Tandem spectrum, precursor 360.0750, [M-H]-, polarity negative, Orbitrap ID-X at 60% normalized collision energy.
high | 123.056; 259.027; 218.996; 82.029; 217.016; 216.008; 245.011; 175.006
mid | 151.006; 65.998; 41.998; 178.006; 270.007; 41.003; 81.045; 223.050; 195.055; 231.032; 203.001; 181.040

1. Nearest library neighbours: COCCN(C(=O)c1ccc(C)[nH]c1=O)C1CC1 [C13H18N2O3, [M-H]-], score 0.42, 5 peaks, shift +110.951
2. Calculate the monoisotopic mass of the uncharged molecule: 361.0829
3. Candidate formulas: C11H8F5N9 (0.0 ppm), C13H14F3N5O2S (+0.7 ppm), C17H16ClN3O4 (-1.8 ppm), C9H18Cl2FN7O3 (-2.6 ppm); 54 CHNOPSFCl formulas within 5 ppm
4. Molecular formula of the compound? C17H16ClN3O4
5. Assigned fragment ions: 218.996 C10H4ClN2O2-, 123.056 C6H7N2O-, 82.029 C4H4NO-
6. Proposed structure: Clc1cccc2c(NCc3c(C)noc3C)c(C(=O)OC)c(=O)[nH]c12
